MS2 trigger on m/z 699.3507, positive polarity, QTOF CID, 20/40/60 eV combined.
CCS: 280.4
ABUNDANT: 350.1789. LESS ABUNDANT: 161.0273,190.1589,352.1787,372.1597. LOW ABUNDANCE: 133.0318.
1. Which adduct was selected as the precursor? [2M+H]+
2. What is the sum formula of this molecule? C19H27NO3S
3. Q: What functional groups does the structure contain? amide, sulfone, benzene ring, piperidine
4. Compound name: 4-[4-(3,5-dimethylphenyl)piperidine-1-carbonyl]-1lambda6-thiane-1,1-dione
5. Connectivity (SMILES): Cc1cc(C)cc(C2CCN(C(=O)C3CCS(=O)(=O)CC3)CC2)c1
